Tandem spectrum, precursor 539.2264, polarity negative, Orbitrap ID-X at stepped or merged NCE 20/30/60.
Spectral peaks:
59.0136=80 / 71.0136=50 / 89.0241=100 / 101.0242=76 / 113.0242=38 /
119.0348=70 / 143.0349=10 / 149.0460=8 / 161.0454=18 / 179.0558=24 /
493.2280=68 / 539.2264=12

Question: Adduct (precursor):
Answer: [M+Cl]-
Question: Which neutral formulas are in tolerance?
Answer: C24H40O11 (-0.1 ppm), C17H39F2N8O3PS (-0.3 ppm), C15H34F2N10O7 (-2.0 ppm), C21H41FO12 (-2.4 ppm), C17H36F3N8O4P (+4.1 ppm); 106 CHNOPSFCl formulas within 5 ppm
Question: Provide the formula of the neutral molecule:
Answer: C24H40O11
Question: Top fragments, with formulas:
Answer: 179.0558 C6H11O6-, 161.0454 C6H9O5-, 119.0348 C4H7O4-, 113.0242 C5H5O3-, 101.0242 C4H5O3-, 89.0241 C3H5O3-, 71.0136 C3H3O2-, 59.0136 C2H3O2-
Question: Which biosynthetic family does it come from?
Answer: Terpenoids > Apocarotenoids > Apocarotenoids(ε-)
Question: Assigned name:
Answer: 2-Cyclohexen-1-one, 3,5,5-trimethyl-4-(3-((6-O-beta-D-xylopyranosyl-beta-D-glucopyranosyl)oxy)butyl)-
Question: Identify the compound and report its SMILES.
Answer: CC1=CC(=O)CC(C)(C)C1CCC(C)OC1OC(COC2OCC(O)C(O)C2O)C(O)C(O)C1O
Question: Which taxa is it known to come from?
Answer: Salacia chinensis
